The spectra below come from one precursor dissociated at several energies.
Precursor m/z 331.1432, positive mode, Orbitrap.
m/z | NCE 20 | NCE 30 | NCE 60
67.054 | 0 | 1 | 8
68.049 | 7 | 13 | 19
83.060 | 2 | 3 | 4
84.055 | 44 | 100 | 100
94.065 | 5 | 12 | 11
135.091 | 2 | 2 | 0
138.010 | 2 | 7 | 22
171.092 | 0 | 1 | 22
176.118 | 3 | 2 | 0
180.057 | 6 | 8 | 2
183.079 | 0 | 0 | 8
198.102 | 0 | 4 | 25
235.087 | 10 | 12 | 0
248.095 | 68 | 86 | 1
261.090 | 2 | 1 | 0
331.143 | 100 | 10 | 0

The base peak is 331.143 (C16H20ClN6+) when the collision energy is low and 84.055 (C3H6N3+) when it is high.
{"adduct": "[M+H]+", "formula": "C16H19ClN6", "smiles": "CC(C)c1c(NCc2cnnn2C)cnn1-c1ccccc1Cl"}
